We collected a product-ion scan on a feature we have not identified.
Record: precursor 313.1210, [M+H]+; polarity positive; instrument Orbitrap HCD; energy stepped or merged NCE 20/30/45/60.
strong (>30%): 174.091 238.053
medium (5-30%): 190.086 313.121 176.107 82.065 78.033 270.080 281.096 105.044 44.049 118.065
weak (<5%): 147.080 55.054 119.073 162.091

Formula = C14H20N2O4S
Smiles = COCCNS(=O)(=O)c1ccc(N2CCCCC2=O)cc1
Name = N-(2-methoxyethyl)-4-(2-oxo-1-piperidinyl)benzenesulfonamide
